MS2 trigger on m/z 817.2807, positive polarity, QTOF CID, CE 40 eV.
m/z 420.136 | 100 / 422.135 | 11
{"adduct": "[2M+Na]+", "neutral_mass": "397.1460", "formula": "C21H23N3O3S"}
